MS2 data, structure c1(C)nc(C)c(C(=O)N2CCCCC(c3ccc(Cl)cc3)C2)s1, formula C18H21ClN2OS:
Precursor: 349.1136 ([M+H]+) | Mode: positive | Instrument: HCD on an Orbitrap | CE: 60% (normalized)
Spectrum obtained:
#1 70.9948=0.52
#2 73.0105=0.05
#3 101.0054=0.04
#4 112.0214=0.31 C5H6NS+
#5 114.0371=0.11 C5H8NS+
#6 125.0151=0.78 C7H6Cl+
#7 127.0449=0.05
#8 140.0163=1.00 C6H6NOS+
#9 151.0308=0.16 C9H8Cl+
#10 208.0888=0.05 C12H15ClN+
#11 210.1042=0.04 C12H17ClN+
#12 349.1131=0.15 C18H22ClN2OS+
